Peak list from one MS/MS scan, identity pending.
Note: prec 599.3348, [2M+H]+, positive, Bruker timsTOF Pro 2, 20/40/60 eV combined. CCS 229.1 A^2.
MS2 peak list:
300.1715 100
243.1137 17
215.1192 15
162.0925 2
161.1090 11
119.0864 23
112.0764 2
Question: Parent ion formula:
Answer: C34H43N6O4+
Question: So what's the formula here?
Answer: C17H21N3O2
Question: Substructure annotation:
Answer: lactam, benzene ring
Question: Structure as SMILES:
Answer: CCN1CC(c2nc(Cc3cc(C)ccc3C)no2)CC1=O
